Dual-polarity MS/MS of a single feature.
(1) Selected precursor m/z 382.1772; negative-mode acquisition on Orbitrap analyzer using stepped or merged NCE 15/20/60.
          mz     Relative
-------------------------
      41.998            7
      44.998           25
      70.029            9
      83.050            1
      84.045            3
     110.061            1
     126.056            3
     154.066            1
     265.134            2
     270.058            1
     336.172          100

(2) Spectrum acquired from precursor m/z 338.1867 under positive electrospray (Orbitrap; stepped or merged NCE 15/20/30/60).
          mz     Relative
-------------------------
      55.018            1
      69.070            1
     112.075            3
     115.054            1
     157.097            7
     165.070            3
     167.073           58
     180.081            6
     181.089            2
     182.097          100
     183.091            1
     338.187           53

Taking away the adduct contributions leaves 337.1790 from 382.1772 as [M+HCOO]-; 337.1794 from 338.1867 as [M+H]+.
Formula: C20H23N3O2
Fragments: from the [M+H]+ precursor, 182.097 C13H12N+; 180.081 C13H10N+; 167.073 C12H9N+; 157.097 C7H13N2O2+; 112.075 C6H10NO+
Smiles: CC(NC(=O)C1(C)CCC(=O)NC1)c1ccc(-c2cccnc2)cc1
Name: 3-methyl-6-oxo-N-{1-[4-(pyridin-3-yl)phenyl]ethyl}piperidine-3-carboxamide
